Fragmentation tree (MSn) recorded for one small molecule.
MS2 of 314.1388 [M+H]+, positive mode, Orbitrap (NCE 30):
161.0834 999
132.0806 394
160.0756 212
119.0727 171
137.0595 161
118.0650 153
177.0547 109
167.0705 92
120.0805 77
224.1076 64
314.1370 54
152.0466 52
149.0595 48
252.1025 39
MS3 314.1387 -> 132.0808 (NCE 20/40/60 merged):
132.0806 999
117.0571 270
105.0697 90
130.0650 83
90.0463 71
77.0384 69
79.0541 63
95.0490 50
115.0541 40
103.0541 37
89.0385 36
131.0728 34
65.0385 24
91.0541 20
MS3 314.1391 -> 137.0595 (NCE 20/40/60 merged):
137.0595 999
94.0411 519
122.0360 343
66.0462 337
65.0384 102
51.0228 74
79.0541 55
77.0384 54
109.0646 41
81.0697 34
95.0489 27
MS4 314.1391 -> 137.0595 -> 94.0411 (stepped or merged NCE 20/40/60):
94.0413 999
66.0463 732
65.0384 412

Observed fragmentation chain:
C18H20NO4+ -(C9H10O4)-> C9H10N+
C18H20NO4+ -(C10H11NO2)-> C8H9O2+ -(C2H3O)-> C6H6O+
What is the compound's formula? C18H19NO4. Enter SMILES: COc1cc(CO)ccc1OCC(=O)N1CCc2ccccc21.
